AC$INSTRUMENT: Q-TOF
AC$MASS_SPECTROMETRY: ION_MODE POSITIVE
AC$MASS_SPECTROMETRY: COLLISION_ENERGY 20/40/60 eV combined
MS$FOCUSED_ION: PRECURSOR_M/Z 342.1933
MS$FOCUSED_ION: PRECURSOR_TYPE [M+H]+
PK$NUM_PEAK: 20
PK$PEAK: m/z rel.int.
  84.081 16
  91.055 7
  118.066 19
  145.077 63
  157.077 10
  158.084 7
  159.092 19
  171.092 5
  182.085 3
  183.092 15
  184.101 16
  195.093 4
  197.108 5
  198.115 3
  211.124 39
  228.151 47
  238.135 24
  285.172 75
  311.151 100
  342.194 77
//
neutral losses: CH5N (methylamine) to 311.151
formula: C18H23N5O2
groups: amide, urea, benzene ring, piperidine, imidazole
smiles: CNC(=O)NCC(=O)N1CCCCC1c1nc(-c2ccccc2)c[nH]1
name: 3-methyl-1-{2-oxo-2-[2-(4-phenyl-1H-imidazol-2-yl)piperidin-1-yl]ethyl}urea
